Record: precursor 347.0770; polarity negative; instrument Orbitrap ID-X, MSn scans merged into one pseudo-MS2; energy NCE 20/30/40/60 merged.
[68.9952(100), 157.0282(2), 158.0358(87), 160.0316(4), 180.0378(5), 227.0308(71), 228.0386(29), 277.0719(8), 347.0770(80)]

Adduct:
[M-H]-
Suggest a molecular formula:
C16H11F3N4O2
Unsaturation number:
12
What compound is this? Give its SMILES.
Cc1ccc(-c2noc(-c3ccccc3NC(=O)C(F)(F)F)n2)cn1
